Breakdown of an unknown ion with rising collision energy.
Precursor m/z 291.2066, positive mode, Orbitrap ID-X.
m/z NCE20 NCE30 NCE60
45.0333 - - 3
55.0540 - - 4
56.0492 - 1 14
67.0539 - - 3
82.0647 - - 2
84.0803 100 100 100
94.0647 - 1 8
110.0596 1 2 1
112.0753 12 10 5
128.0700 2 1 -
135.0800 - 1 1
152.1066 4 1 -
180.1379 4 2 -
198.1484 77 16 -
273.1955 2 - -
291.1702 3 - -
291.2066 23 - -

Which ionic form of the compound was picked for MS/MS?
[M+H]+
Formula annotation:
C17H26N2O2
What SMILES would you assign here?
CCC(C)C(O)C(=O)N1CCCC(Nc2ccccc2)C1
